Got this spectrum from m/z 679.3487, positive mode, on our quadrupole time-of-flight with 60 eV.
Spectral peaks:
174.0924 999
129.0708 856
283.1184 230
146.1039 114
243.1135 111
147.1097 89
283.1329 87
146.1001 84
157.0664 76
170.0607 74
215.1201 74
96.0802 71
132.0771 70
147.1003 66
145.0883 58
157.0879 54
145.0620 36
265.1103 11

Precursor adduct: [2M+H]+. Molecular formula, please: C18H21N5O2. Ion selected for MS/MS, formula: C36H43N10O4+. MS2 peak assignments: 283.1184 C15H15N4O2+, 243.1135 C14H15N2O2+, 174.0924 C11H12NO+, 170.0607 C11H8NO+, 157.0664 C11H9O+, 145.0883 C10H11N+, 129.0708 C10H9+. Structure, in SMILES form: Cc1n[nH]nc1C(=O)N(Cc1ccc(C(=O)NC2CC2)cc1)C1CC1. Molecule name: N-cyclopropyl-N-{[4-(cyclopropylcarbamoyl)phenyl]methyl}-5-methyl-2H-1,2,3-triazole-4-carboxamide.
